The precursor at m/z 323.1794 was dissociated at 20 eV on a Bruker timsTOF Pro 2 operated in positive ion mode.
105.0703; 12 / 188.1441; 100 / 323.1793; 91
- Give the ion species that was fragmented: [M+H]+
- Possible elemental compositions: C14H27FN2O3S (-1.6 ppm), C17H26N2O2S (+1.9 ppm), C12H21F3N6O (-2.4 ppm); 29 CHNOPSFCl formulas within 10 ppm
- Which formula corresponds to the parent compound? C17H26N2O2S
- Which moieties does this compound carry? sulfone, tertiary amine, benzene ring, piperidine
- SMILES: c1cc(C)cc(CN2CCC(N3CCS(=O)(=O)CC3)CC2)c1
